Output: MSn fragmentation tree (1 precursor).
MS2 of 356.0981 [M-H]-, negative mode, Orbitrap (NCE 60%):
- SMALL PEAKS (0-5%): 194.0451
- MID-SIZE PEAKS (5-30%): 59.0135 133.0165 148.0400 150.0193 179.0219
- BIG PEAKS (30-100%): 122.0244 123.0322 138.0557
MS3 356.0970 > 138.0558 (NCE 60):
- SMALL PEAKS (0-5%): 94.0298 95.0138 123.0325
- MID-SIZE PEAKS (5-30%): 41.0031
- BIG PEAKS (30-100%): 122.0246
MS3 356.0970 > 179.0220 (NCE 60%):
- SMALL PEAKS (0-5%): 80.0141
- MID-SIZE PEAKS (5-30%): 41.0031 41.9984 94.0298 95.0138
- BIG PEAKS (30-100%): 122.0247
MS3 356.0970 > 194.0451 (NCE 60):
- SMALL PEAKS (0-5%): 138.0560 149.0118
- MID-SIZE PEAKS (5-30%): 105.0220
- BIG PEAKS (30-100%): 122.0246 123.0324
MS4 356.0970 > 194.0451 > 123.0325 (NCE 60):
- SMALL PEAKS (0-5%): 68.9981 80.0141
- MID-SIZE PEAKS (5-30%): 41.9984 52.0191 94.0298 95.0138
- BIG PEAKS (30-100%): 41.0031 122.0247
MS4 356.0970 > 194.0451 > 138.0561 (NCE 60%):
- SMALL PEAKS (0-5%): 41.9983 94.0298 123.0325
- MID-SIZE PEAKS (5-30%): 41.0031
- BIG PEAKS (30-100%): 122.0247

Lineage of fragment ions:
C15H18NO9- -(C8H10O7)-> C7H8NO2-
C15H18NO9- -(C7H13O5)-> C8H5NO4-
C15H18NO9- -(C6H10O5)-> C9H8NO4- -(C3H3O2)-> C6H5NO2-
C15H18NO9- -(C6H10O5)-> C9H8NO4- -(C2O2)-> C7H8NO2-
Empirical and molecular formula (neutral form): C15H19NO9
Which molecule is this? (2S,3R,4S,5S,6R)-2-[[(2R)-3-hydroxy-7-methoxy-2H-1,4-benzoxazin-2-yl]oxy]-6-(hydroxymethyl)oxane-3,4,5-triol
Molecular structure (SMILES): COc1ccc2c(c1)OC(OC1OC(CO)C(O)C(O)C1O)C(=O)N2
Has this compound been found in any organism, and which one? Zea mays
